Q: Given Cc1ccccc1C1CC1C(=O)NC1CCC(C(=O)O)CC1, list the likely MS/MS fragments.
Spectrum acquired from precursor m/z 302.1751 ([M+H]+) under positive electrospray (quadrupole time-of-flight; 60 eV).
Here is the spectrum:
115.0546 100
144.0578 100
116.0623 62
91.0549 48
81.0705 43
141.0703 40
79.0550 28
131.0862 23
Ion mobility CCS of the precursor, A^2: 178.8
